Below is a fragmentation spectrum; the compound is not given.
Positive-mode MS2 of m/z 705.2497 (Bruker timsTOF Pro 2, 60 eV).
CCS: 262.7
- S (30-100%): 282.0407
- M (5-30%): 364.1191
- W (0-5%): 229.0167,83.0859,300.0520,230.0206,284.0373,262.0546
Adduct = [2M+Na]+
Fragments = 364.1191 C16H23NNaO5S+; 282.0407 C10H13NNaO5S+; 229.0167 C9H9O5S+
Formula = C16H23NO5S
Groups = ester, methoxy, sulfonamide, benzene ring
Smiles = COC(=O)c1ccc(S(=O)(=O)N(C)C(C)C2(C)CC2)c(OC)c1
